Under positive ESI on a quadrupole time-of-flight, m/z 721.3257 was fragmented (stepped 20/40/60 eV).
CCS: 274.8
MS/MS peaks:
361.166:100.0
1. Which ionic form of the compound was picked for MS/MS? [2M+H]+
2. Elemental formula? C21H20N4O2
3. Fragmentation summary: 361.166 C21H21N4O2+
4. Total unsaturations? 14
